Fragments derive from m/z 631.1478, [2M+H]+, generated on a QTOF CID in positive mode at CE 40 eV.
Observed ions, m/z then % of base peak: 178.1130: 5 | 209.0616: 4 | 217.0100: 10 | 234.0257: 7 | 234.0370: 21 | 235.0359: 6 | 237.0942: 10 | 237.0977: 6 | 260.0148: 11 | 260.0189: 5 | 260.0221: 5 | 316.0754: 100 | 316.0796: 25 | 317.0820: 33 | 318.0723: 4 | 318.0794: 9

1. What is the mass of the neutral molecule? 315.0711
2. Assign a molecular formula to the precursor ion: C24H35N6O6S4+
3. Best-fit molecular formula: C12H17N3O3S2
4. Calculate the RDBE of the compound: 6
5. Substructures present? amide; sulfonamide; thiazole
6. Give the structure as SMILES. CS(=O)(=O)Nc1nc2c(s1)CN(C(=O)CC1CC1)CC2
